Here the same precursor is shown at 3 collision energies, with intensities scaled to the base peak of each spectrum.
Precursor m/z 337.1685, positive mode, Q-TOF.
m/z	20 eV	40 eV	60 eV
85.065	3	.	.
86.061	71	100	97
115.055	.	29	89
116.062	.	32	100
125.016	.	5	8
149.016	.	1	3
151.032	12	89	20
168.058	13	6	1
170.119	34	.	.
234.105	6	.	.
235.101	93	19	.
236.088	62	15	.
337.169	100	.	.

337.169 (C18H26ClN2O2+) is most intense at low collision energy but is overtaken by 116.062 (C9H8+) at high collision energy.
Adduct	[M+H]+
Fragments	235.101 C13H16ClN2+, 170.119 C9H16NO2+, 168.058 C9H11ClN+, 151.032 C9H8Cl+, 116.062 C9H8+, 115.055 C9H7+, 86.061 C4H8NO+
Formula	C18H25ClN2O2
Smiles	CC(C)(C)C(=O)NCCCC(=O)NC1CC1c1ccccc1Cl
